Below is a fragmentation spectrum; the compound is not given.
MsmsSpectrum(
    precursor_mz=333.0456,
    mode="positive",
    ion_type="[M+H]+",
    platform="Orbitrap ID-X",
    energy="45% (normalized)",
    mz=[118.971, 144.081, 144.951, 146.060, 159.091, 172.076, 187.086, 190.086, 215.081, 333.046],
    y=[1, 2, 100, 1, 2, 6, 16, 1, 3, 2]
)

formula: C16H13ClN2O2S
smiles: Cc1coc(-c2cc(NC(=O)c3ccc(Cl)s3)ccc2C)n1
